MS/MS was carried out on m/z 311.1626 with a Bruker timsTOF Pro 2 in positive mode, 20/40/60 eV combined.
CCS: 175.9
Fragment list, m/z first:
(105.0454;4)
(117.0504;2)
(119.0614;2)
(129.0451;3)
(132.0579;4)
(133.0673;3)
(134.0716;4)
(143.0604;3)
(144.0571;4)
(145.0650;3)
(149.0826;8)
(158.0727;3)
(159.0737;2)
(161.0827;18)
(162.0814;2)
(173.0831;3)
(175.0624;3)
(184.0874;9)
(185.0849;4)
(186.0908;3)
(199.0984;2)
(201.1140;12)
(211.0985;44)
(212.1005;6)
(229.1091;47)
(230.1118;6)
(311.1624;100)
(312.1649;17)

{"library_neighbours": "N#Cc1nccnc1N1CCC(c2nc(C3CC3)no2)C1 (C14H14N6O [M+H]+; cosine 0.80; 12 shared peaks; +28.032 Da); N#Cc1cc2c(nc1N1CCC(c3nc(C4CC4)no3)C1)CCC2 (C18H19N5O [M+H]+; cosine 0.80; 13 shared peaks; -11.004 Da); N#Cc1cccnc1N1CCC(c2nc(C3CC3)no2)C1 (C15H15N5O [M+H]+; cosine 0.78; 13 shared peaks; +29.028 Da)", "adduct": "[M+H]+", "formula": "C16H18N6O", "fragments": "229.1091 C12H13N4O+; 201.1140 C11H13N4+; 184.0874 C11H10N3+; 161.0827 C8H9N4+; 149.0826 C7H9N4+", "rdbe": "11", "smiles": "Cc1c(C)nnc(N2CCC(c3nc(C4CC4)no3)C2)c1C#N"}
